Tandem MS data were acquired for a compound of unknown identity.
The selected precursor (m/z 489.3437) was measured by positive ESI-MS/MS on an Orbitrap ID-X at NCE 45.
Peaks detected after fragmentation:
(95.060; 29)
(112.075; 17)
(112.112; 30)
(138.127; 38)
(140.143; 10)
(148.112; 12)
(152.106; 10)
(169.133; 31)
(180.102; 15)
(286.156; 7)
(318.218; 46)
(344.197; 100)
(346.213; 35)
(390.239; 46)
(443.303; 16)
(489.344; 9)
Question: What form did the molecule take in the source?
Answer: [M+H]+
Question: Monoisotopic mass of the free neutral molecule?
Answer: 488.3363
Question: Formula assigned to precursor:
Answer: C27H45N4O4+
Question: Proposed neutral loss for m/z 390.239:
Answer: C6H13N
Question: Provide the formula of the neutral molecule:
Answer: C27H44N4O4
Question: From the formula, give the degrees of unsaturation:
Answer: 8
Question: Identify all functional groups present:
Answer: ester; amide; tertiary amine; piperidine
Question: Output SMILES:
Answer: CCOC(=O)c1[nH]c(C)c(CCC(=O)N2CCCC(C(=O)NCCCN3CCCCCC3)C2)c1C
